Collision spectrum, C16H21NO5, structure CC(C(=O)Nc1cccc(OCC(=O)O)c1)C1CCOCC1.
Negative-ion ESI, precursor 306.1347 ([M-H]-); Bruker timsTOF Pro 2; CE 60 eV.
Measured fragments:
{"Mz": [107.0379, 108.0457, 134.0250, 180.1033, 248.1290], "h": [24, 100, 7, 6, 4]}
CCS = 184.6
